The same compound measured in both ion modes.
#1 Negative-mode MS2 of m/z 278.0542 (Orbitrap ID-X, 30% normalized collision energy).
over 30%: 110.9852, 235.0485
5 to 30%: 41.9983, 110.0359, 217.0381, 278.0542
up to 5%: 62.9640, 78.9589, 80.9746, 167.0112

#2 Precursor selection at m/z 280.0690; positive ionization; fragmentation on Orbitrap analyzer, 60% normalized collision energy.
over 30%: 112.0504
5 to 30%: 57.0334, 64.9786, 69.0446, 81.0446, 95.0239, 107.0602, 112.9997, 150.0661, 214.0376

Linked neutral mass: 279.0615 from 278.0542 as [M-H]-, 279.0617 from 280.0690 as [M+H]+
formula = C8H14N3O6P
fragments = from the [M-H]- precursor, 235.0485 C7H12N2O5P-, 217.0381 C7H10N2O4P-, 110.9852 CH4O4P-, 110.0359 C4H4N3O-, 41.9983 CNO-
class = Organoheterocyclic compounds > Diazines > Pyrimidines and pyrimidine derivatives
smiles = Nc1ccn(CC(CO)OCP(=O)(O)O)c(=O)n1
name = Cidofovir
